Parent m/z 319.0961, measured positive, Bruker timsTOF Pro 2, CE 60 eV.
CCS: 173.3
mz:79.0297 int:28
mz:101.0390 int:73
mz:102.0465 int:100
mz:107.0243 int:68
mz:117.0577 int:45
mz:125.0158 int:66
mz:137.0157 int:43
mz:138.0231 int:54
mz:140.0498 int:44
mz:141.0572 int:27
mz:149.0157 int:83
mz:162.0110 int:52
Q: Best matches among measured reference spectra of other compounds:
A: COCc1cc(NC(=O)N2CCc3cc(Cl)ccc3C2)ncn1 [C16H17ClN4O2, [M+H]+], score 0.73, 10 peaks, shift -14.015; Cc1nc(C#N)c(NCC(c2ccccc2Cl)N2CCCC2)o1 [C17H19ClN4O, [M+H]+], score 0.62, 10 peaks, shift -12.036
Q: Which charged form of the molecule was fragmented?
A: [M+H]+
Q: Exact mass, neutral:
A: 318.0884
Q: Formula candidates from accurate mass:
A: C15H15ClN4O2 (+1.5 ppm), C9H16F2N2O8 (+4.2 ppm), C11H23ClO6S (-4.9 ppm), C10H21ClFN2O4P (-7.3 ppm), C10H13ClF2N8 (-9.9 ppm); 77 CHNOPSFCl formulas within 10 ppm
Q: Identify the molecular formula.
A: C15H15ClN4O2
Q: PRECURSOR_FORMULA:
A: C15H16ClN4O2+
Q: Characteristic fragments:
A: 125.0158 = chlorobenzyl
Q: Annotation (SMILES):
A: COC(CNc1ncnc2onc(C)c12)c1ccc(Cl)cc1
